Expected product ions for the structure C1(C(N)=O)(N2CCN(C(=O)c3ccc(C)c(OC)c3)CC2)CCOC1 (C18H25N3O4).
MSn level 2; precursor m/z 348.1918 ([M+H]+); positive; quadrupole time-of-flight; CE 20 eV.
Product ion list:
149.060 100 C9H9O2+
155.119 2 C8H15N2O+
182.130 5 C9H16N3O+
303.171 51 C17H23N2O3+
348.193 69 C18H26N3O4+
CCS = 190.1
